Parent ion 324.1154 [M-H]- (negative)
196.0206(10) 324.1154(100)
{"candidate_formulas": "C12H21ClF5NO (-1.6 ppm), C20H20ClNO (-2.0 ppm), C15H17F2N3O3 (-3.4 ppm), C7H19ClF3N7O2 (-4.3 ppm); 24 CHNOPSFCl formulas within 5 ppm", "formula": "C15H17F2N3O3", "rdbe": "8", "smiles": "O=C(CNC(=O)c1ccc(F)c(F)c1)NC1CCCCNC1=O", "instrument": "Orbitrap ID-X", "collision_energy": "20% (normalized)"}
